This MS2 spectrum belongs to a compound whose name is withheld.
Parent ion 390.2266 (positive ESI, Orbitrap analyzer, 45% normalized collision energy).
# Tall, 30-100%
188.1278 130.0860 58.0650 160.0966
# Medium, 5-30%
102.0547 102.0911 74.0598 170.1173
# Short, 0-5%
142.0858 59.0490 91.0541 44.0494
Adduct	[M]+
Formula	C22H32NO5+
Name	Sofpironium
Smiles	CCOC(=O)C[N+]1(C)CCC(OC(=O)C(O)(c2ccccc2)C2CCCC2)C1
